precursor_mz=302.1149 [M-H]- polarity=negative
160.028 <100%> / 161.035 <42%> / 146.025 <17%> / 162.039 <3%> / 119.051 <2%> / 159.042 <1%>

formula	C15H17N3O4
precursor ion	C15H16N3O4-
smiles	O=C(Cn1[nH]c(=O)c2ccccc2c1=O)NCC1CCOC1
instrument	Bruker timsTOF Pro 2
collision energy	40 eV
ccs	173.4
